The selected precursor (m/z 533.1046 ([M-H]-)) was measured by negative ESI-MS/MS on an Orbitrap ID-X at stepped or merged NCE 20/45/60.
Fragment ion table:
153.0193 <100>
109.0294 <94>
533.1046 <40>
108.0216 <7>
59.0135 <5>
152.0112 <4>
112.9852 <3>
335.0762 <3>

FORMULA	C22H27ClO13
CLASS	Carbohydrates and carbohydrate conjugates
SMILES	O=C(OC1C2CC3OCC(O)(C1Cl)C2C(OC1OC(CO)C(O)C(O)C1O)O3)c1ccc(O)c(O)c1
